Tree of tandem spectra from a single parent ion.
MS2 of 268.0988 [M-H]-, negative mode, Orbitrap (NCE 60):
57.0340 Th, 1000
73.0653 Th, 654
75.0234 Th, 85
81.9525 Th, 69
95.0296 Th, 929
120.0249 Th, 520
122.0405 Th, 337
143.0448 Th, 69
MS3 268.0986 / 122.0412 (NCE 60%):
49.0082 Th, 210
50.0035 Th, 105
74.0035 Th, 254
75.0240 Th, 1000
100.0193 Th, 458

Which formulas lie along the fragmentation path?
C13H15FNO4-, minus C6H10O4 gives C7H5FN-
1. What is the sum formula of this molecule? C13H16FNO4
2. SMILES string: CC(C)(C)OC(=O)NC(C(=O)O)c1cccc(F)c1
3. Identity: boc-(r)-2-amino-2-(3-fluorophenyl)acetic acid
